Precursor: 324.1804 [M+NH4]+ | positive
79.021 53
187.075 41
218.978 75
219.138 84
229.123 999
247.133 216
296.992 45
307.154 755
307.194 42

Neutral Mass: 306.1467
Formula: C17H22O5
Class: Lipids and lipid-like molecules > Prenol lipids > Terpene lactones
Groups: ester; lactone; alcohol
Name: (9a-hydroxy-3,8a-dimethyl-5-methylidene-2-oxo-4,4a,6,7,8,9-hexahydrobenzo[f][1]benzofuran-8-yl) acetate
Smiles: C=C1CCC(OC(C)=O)C2(C)CC3(O)OC(=O)C(C)=C3CC12
Instrument: Orbitrap ID-X
Collision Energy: 15% (normalized)
